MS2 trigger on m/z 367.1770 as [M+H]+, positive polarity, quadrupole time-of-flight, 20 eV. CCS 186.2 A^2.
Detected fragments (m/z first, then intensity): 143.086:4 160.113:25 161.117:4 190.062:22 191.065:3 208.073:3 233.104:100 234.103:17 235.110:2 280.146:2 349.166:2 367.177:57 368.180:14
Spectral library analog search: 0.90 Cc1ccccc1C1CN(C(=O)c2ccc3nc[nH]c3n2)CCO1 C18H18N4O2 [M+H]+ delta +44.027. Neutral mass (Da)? 366.1692. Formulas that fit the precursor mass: C13H22N10OS (-0.4 ppm), C20H22N4O3 (+1.5 ppm), C15H31ClN4S2 (+5.1 ppm), C16H28ClFN2O4 (-6.7 ppm), C15H28F2N4S2 (-7.2 ppm); 66 CHNOPSFCl formulas within 10 ppm. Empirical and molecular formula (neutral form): C20H22N4O3. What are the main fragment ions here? 233.104 C11H13N4O2+, 190.062 C9H8N3O2+, 160.113 C11H14N+, 143.086 C11H11+. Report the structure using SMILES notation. Cc1oc(-c2cnn(C)c2)nc1C(=O)N1CCOC(C)(c2ccccc2)C1.
